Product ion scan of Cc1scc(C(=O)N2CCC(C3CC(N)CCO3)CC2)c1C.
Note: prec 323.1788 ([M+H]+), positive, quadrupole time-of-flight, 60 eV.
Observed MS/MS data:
139.022	100	C7H7OS+
111.027	44	C6H7S+
77.040	5	C6H5+
78.046	3	C6H6+
